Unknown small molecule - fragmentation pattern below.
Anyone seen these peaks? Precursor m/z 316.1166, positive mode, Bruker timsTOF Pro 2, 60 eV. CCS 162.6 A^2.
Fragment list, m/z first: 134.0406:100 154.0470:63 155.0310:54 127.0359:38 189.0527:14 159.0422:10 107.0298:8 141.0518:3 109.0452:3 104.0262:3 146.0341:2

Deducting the [M+H]+ adduct from the precursor gives 316.1166 - 1.0073 = 315.1093 Da.
Against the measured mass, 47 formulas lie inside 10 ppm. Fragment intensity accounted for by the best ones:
C10H14FN7O4 +0.6 ppm, 100%
C15H16F3NO3 +3.5 ppm, 100%
C11H15F2N7S +4.9 ppm, 100%
C18H15F2NO2 +7.1 ppm, 99%
Spectrum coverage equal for C15H16F3NO3 and C10H14FN7O4. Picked C15H16F3NO3, +3.5 ppm, RDBE 7.
Which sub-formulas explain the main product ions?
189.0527 C9H8F3O+, loss of C6H9NO2
159.0422 C8H6F3+, loss of C7H11NO3
127.0359 C7H5F2+, loss of C8H12FNO3
Annotation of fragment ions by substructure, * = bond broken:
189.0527 *C(=O)C(*)c1ccccc1C(F)(F)F
159.0422 *C(*)c1ccccc1C(F)(F)F
Pretty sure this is COC(=O)C(NC(=O)C1CCC1)c1ccccc1C(F)(F)F - formula checks out as C15H16F3NO3.
